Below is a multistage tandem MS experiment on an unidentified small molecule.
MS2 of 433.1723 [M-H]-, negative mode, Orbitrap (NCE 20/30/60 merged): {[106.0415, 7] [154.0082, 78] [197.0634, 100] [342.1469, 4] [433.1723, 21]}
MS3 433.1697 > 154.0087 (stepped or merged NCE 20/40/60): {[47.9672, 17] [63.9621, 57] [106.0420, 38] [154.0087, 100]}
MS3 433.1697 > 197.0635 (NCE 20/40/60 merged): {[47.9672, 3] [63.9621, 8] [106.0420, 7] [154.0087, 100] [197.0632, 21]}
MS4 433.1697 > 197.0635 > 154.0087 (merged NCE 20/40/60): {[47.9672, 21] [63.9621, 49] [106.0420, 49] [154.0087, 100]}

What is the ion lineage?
C21H26FN4O3S- -(C11H13FN4O)-> C10H13O2S- -(C3H7)-> C7H6O2S-
{"formula": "C21H27FN4O3S", "smiles": "c1cc(CC(=O)NCC2CCN(c3ncc(F)cn3)CC2)ccc1S(=O)(=O)C(C)C"}
